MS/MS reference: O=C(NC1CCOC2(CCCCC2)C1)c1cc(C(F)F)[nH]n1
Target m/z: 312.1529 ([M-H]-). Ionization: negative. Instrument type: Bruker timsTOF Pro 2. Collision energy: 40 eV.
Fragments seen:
strong (>30%): 292.1473
medium (5-30%): 76.0007 97.0211 117.0271 244.1346 312.1546
weak (<5%): 77.0150
CCS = 180.8
